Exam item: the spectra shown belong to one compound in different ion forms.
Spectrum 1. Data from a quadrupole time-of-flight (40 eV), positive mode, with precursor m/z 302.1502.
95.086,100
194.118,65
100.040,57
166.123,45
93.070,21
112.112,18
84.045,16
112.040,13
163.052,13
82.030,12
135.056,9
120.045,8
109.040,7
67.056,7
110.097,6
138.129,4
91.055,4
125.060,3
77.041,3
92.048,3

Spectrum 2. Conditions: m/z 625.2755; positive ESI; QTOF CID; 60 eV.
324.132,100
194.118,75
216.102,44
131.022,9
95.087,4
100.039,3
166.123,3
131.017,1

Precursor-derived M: 301.1429 from 302.1502 as [M+H]+, 301.1431 from 625.2755 as [2M+Na]+.
Q: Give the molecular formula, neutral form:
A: C16H19N3O3
Q: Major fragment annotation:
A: from the [M+H]+ precursor, 166.123 C10H16NO+, 112.112 C7H14N+, 95.086 C7H11+, 93.070 C7H9+, 84.045 C4H6NO+
Q: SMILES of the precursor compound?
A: O=C(CCc1nc(-c2ccoc2)no1)N1CCC(C2CC2)C1
